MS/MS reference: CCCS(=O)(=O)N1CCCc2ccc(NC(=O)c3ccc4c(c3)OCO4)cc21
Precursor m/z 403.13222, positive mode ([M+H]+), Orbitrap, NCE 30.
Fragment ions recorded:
296.11545 = 100 = C17H16N2O3+ / 403.13211 = 46 = C20H23N2O5S+ / 295.10764 = 40 = C17H15N2O3+ / 149.02290 = 35 = C8H5O3+ / 267.07599 = 23 = C15H11N2O3+ / 173.07062 = 6 = C10H9N2O+ / 281.09372 = 4 / 123.04324 = 4 = C7H7O2+
